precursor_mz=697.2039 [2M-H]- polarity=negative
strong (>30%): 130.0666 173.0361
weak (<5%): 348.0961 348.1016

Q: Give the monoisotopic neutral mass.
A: 349.1063
Q: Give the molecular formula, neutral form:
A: C19H15N3O4
Q: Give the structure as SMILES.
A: O=C(NC1(C(=O)O)Cc2ccccc2C1)c1n[nH]c(=O)c2ccccc12
Q: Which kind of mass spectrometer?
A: Bruker timsTOF Pro 2
Q: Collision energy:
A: 60 eV
Q: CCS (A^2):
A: 261.9
